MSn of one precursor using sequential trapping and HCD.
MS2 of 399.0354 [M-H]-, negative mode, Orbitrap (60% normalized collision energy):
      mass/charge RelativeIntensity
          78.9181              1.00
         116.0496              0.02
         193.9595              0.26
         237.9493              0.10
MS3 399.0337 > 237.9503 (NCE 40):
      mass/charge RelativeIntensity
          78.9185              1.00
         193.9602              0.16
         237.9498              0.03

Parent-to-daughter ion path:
C19H16BrN2O3- -(C10H11NO)-> C9H5BrNO2-
{"formula": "C19H17BrN2O3", "class": "Benzoic acids and derivatives", "smiles": "COC(=O)C(Cc1c[nH]c2ccccc12)NC(=O)c1ccc(Br)cc1"}
